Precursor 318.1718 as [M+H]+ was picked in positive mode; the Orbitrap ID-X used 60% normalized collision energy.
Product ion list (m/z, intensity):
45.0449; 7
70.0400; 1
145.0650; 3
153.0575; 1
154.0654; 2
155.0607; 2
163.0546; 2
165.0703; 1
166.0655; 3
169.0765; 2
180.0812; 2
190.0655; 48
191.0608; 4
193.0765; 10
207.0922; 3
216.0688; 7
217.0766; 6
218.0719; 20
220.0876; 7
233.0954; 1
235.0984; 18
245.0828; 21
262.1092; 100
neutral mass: 317.1640
precursor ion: C19H20N5+
neutral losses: C4H8 (butene) to 262.1092
formula: C19H19N5
rdbe: 13
class: Naphthalenes
smiles: CC(C)(C)n1nc(-c2cccc3ccccc23)c2c(N)ncnc21
